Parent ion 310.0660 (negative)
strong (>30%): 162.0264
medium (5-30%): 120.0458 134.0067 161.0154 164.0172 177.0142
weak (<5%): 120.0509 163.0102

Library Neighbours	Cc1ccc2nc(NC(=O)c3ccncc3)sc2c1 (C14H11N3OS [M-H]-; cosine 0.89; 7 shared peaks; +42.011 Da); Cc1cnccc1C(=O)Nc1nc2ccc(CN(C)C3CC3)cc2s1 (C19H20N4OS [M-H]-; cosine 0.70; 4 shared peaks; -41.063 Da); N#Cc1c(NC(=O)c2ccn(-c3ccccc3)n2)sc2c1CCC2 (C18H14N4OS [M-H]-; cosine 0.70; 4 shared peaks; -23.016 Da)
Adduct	[M-H]-
Neutral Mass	311.0728
Formula	C16H13N3O2S
Smiles	Cc1ccc2nc(NC(=O)c3ccc(C(N)=O)cc3)sc2c1
Instrument	Bruker timsTOF Pro 2
Collision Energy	60 eV
Ccs	176.2
